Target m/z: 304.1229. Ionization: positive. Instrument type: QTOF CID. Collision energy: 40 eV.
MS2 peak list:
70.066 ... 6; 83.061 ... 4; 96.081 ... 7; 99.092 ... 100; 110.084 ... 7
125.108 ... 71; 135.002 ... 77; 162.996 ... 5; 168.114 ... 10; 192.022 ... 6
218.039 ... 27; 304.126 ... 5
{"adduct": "[M+H]+", "neutral_mass": "303.1154", "precursor_ion": "C14H18N5OS+", "fragments": "168.114 C8H14N3O+; 135.002 C6H3N2S+; 125.108 C7H13N2+; 99.092 C5H11N2+; 96.081 C6H10N+", "formula": "C14H17N5OS", "rdbe": "9", "groups": "amide; tertiary amine; piperazine; thiophene; pyrimidine", "smiles": "O=C(NCC1CN2CCN1CC2)c1ncnc2ccsc12"}
